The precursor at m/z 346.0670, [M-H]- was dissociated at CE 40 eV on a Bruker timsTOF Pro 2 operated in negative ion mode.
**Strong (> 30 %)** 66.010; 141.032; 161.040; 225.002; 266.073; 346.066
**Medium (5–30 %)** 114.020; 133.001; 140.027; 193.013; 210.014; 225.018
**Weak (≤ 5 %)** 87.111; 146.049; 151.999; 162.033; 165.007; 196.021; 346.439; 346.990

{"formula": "C16H14FN3O3S", "smiles": "COc1cccc(CS(=O)(=O)c2nnc(-c3ccccc3F)[nH]2)c1", "name": "3-(2-fluorophenyl)-5-[(3-methoxyphenyl)methanesulfonyl]-4H-1,2,4-triazole"}
